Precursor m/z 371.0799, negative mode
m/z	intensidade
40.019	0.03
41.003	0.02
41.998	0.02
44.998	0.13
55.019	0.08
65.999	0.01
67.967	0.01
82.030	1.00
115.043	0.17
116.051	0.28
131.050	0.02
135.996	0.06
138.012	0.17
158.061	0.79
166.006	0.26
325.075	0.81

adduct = [M+HCOO]-
formula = C18H15ClN2O2
fragments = 325.075 C18H14ClN2O2-, 158.061 C10H8NO-, 82.030 C4H4NO-
groups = amide; benzene ring; aryl chloride
smiles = Cc1onc(-c2ccccc2)c1C(=O)NCc1ccc(Cl)cc1
instrument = Orbitrap ID-X, MSn scans merged into one pseudo-MS2
collision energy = stepped or merged NCE 15/20/40/60
